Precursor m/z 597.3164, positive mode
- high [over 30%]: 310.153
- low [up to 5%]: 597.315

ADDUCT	[2M+Na]+
FORMULA	C16H21N3O2
FRAGMENTS	310.153 C16H21N3NaO2+
INSTRUMENT	Bruker timsTOF Pro 2
COLLISION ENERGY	20 eV
CCS	247.7
